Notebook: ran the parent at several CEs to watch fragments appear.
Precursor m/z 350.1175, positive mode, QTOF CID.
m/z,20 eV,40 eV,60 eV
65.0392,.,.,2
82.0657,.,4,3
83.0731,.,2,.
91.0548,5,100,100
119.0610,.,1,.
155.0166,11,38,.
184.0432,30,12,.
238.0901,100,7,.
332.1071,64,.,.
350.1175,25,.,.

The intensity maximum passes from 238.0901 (C12H16NO2S+) at low energy to 91.0548 (C7H7+) at high energy.
Ion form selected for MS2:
[M+H]+
Which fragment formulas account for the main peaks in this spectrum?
332.1071 C16H18N3O3S+, 238.0901 C12H16NO2S+, 184.0432 C8H10NO2S+, 155.0166 C7H7O2S+, 91.0548 C7H7+
Best-fit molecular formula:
C16H19N3O4S
What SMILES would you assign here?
c1ccc(S(=O)(=O)N2CCCC(n3cc(C(=O)O)cn3)C2)c(C)c1
